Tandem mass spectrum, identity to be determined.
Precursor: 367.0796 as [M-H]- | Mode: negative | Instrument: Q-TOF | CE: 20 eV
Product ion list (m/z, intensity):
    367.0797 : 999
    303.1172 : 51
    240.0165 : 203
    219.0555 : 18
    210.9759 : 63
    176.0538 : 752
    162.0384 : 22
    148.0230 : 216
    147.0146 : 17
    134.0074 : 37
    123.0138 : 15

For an [M-H]- ion, the uncharged species has mass 367.0796 + 1.0073 = 368.0869 Da.
Tolerance 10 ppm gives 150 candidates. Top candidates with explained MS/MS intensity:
C8H13F5N6O5 +0.3 ppm, 96%
C14H14F2N6O2S +0.5 ppm, 100%
C15H18FN4O2PS -0.9 ppm, 100%
C16H20N2O4S2 +1.2 ppm, 99%
C13H21FN2O5S2 -1.9 ppm, 100%
C16H20N2O4S2 and C14H14F2N6O2S tie on the fragments. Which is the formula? C16H20N2O4S2 (+1.2 ppm, RDBE 8).
Proposed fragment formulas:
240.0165 C10H10NO2S2-, loss of C6H9NO2
210.9759 C8H5NO2S2-, loss of C8H14NO2
148.0230 C8H6NS-, loss of C8H13NO4S
134.0074 C7H4NS-, loss of C9H15NO4S
Proposed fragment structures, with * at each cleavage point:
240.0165 *C(C)S(=O)(=O)Cc1nc2ccccc2s1
210.9759 *S(=O)(=O)Cc1nc2ccccc2s1
148.0230 *Cc1nc2ccccc2s1
134.0074 *c1nc2ccccc2s1
Formula C16H20N2O4S2 - structure CC(C(=O)NCC1CCCO1)S(=O)(=O)Cc1nc2ccccc2s1.
